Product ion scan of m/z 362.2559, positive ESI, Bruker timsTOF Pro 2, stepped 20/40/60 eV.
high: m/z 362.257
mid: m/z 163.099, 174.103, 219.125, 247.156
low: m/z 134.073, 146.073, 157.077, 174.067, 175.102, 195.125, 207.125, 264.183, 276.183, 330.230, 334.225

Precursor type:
[M+H]+
Assigned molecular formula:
C19H31N5O2
Can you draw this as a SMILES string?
C1C(CNC2CCN(c3nc(C(=O)N(C)C)nc(C)c3C)C2)CC1OC
